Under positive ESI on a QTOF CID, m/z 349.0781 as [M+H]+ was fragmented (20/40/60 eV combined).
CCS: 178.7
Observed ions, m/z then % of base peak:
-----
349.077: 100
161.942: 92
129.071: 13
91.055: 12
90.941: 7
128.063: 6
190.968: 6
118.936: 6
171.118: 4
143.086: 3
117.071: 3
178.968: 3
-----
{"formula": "C17H17ClN2O2S", "groups": "amide, phenol, benzene ring, pyrrolidine, aryl chloride", "smiles": "O=C(c1snc(O)c1Cl)N1CC(c2ccccc2)C2(CCC2)C1", "name": "4-chloro-5-{8-phenyl-6-azaspiro[3.4]octane-6-carbonyl}-1,2-thiazol-3-ol"}
